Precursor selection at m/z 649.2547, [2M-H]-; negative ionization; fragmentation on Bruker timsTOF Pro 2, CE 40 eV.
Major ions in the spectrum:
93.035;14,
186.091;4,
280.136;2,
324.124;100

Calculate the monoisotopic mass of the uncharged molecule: 325.1314
Molecular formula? C19H19NO4
Determine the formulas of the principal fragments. 324.124 C19H18NO4-; 186.091 C12H12NO-; 93.035 C6H5O-
Please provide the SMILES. O=C(O)C1CCCN1C(=O)c1ccc(COc2ccccc2)cc1
